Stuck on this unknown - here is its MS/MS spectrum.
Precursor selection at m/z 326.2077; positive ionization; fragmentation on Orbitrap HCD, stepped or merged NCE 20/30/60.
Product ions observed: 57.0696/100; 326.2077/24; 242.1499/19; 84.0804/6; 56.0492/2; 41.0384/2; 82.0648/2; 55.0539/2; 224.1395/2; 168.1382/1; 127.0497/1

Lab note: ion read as [M+H]+, so M = 326.2077 - 1.0073 = 325.2004 Da.
Tolerance 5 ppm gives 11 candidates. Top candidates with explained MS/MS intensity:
C16H27N3O4 +0.8 ppm, 100%
C9H27N9O2S -1.3 ppm, 99%
C14H29F2N3OS +1.5 ppm, 100%
C10H28N7O3P +4.0 ppm, 100%
Fragment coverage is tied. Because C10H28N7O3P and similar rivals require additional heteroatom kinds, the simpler C16H27N3O4 is chosen (+0.8 ppm; RDBE 5).
The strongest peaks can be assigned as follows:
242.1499 C11H20N3O3+, loss of C5H8O
84.0804 C5H10N+, loss of C11H18N2O4; tetrahydropyridinium (piperidine type)
57.0696 C4H9+, loss of C12H19N3O4; butyl cation
Substructure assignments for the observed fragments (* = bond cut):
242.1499 *N1CCC(N2CC(=O)N(CCOC)C2=O)CC1
84.0804 *C1CCN(*)CC1
57.0696 *C(C)(C)C
In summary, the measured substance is COCCN1C(=O)CN(C2CCN(C(=O)C(C)(C)C)CC2)C1=O, of composition C16H27N3O4.
